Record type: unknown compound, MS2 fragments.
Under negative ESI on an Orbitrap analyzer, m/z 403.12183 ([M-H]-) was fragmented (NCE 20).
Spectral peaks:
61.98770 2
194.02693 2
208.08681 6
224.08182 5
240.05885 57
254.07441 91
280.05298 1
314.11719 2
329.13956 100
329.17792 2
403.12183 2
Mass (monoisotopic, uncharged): 404.1307. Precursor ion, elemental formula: C22H19N4O2S-. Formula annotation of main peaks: 254.07441 C14H12N3S-, 240.05885 C13H10N3S-, 208.08681 C13H10N3-. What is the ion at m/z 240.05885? C13H10N3S-. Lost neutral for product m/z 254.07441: C8H7NO2. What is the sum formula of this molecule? C22H20N4O2S. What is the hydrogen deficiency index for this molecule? 15. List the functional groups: amide; methoxy; thioether; benzene ring; pyrazole; pyrimidine. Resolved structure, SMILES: COc1ccc(NC(=O)CSc2cc(C)nc3c(-c4ccccc4)cnn23)cc1.
